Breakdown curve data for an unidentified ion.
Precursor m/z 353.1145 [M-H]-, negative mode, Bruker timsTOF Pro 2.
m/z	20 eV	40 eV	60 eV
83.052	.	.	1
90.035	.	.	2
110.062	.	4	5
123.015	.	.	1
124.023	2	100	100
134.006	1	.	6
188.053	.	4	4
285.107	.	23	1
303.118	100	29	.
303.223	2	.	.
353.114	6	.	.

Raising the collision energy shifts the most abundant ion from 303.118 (C16H19N2O2S-) to 124.023 (C6H6NS-).
Q: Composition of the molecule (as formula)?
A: C17H20F2N2O2S
Q: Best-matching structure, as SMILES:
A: O=C(Nc1ccccc1SC(F)F)C1CCN(C(=O)C2CC2)CC1
